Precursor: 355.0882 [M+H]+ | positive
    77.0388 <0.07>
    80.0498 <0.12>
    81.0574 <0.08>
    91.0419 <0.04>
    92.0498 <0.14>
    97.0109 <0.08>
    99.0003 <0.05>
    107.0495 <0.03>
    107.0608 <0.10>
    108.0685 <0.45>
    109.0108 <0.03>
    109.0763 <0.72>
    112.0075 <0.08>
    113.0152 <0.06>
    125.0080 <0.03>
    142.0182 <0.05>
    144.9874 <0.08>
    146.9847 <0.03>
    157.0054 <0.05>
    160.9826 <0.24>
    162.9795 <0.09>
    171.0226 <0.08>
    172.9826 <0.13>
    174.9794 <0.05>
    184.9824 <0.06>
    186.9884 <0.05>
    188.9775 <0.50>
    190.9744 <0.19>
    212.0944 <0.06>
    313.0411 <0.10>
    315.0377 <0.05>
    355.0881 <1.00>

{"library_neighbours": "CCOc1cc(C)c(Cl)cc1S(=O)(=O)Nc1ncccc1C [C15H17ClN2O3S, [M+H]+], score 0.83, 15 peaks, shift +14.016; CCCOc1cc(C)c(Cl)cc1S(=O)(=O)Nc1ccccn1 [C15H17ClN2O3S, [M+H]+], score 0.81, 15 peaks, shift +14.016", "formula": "C16H19ClN2O3S", "fragments": "188.9775 C7H6ClO2S+; 109.0763 C6H9N2+; 108.0685 C6H8N2+", "diagnostic_ions": "77.0388 = phenyl", "smiles": "CCCOc1cc(C)c(Cl)cc1S(=O)(=O)Nc1ncccc1C", "instrument": "Bruker timsTOF Pro 2", "collision_energy": "stepped 20/40/60 eV", "ccs": "179.8"}
